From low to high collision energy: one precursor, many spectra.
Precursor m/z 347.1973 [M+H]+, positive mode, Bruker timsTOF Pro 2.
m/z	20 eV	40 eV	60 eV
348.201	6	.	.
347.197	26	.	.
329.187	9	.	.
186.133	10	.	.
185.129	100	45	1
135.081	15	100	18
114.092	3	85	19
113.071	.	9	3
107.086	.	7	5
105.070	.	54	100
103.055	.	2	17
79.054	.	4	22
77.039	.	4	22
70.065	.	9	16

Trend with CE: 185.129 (C9H17N2O2+) dominant early, 105.070 (C8H9+) dominant late.
Formula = C19H26N2O4
Smiles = Cc1ccc(OC)c(CC(=O)NC2CCN(C3CCOCC3)C2=O)c1
